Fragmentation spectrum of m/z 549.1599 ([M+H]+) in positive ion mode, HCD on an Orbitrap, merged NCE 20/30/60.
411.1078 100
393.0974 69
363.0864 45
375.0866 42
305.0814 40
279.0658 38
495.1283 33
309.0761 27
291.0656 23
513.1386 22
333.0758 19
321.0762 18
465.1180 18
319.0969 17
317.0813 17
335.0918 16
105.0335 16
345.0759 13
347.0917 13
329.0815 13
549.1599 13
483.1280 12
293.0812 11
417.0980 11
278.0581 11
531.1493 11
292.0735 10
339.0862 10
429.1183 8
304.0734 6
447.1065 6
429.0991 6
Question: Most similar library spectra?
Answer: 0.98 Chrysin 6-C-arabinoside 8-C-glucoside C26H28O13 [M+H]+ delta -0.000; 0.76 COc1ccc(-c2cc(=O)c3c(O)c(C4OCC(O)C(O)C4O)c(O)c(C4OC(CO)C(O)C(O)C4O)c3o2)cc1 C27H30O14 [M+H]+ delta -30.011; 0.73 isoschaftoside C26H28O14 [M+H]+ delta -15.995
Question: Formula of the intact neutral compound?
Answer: C26H28O13
Question: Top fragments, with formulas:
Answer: 495.1283 C26H23O10+, 411.1078 C22H19O8+, 393.0974 C22H17O7+, 375.0866 C22H15O6+, 363.0864 C21H15O6+, 309.0761 C18H13O5+, 305.0814 C19H13O4+, 279.0658 C17H11O4+
Question: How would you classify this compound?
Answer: Flavonoid glycosides
Question: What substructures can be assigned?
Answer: phenol, alcohol, benzene ring
Question: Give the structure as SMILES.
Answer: O=c1cc(-c2ccccc2)oc2c(C3OCC(O)C(O)C3O)c(O)c(C3OC(CO)C(O)C(O)C3O)c(O)c12
Question: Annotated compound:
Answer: Chrysin 6-C-glucoside 8-C-arabinoside
